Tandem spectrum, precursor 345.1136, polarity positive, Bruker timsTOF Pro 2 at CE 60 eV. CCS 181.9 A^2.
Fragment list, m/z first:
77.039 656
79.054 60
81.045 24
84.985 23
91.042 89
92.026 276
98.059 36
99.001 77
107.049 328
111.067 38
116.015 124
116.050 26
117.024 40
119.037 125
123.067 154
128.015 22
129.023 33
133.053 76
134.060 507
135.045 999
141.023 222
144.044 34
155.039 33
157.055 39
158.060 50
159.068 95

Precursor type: [M+H]+
What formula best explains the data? C15H16N6O2S
Structural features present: methoxy; aniline nitrogen; thioether; benzene ring
Identify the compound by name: 4-cyclopropyl-5-({[5-(4-methoxyphenyl)-1,2,4-oxadiazol-3-yl]methyl}sulfanyl)-4H-1,2,4-triazol-3-amine
Inferred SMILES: COc1ccc(-c2nc(CSc3nnc(N)n3C3CC3)no2)cc1
